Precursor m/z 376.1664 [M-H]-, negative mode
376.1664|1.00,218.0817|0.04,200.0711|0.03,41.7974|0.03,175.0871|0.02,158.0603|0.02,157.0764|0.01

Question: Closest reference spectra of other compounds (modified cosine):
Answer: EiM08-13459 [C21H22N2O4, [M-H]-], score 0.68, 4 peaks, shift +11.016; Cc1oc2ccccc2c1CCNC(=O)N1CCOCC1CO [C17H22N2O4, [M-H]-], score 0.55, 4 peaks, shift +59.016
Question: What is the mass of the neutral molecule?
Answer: 377.1739
Question: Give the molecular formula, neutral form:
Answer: C22H23N3O3
Question: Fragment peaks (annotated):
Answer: 200.0711 C12H10NO2-
Question: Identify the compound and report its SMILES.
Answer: O=C1Cc2cc(CCCC(=O)Nc3ccccc3N3CCCC3=O)ccc2N1
Question: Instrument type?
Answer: Orbitrap ID-X
Question: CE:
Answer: NCE 20%
